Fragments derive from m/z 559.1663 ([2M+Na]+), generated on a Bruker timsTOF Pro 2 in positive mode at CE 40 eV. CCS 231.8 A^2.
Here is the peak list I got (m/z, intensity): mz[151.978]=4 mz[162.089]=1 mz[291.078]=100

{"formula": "C12H16N2O3S", "smiles": "O=C(NC1CCCCCC1C(=O)O)c1cscn1"}
